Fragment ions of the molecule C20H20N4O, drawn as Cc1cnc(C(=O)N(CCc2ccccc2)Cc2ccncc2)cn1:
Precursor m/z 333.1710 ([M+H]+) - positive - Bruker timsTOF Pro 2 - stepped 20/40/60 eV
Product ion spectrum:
<mz>333.172 121.077 212.131 107.061 80.050 94.066 228.101 104.050 105.071 93.058 254.129 119.061</mz>
<rel_int>100 89 57 50 16 16 8 6 5 4 3 2</rel_int>
